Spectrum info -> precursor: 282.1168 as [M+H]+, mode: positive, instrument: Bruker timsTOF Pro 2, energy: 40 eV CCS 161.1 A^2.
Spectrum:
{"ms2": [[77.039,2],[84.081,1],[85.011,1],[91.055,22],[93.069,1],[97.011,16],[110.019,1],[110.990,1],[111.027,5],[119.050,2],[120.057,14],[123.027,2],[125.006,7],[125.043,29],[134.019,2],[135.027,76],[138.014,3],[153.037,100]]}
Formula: C14H19NO3S
Smiles: CC(C)c1ccsc1C(=O)N1CCCC(C(=O)O)C1
